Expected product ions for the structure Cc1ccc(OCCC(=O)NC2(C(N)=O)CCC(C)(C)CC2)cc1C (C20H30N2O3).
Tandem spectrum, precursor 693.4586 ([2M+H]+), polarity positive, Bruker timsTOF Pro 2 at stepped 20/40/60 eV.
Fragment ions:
strong (>30%): 126.128 [C8H16N+] 302.210 [C19H28NO2+] 330.206 [C20H28NO3+] 347.232 [C20H31N2O3+]
medium (5-30%): 177.093
CCS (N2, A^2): 271.4
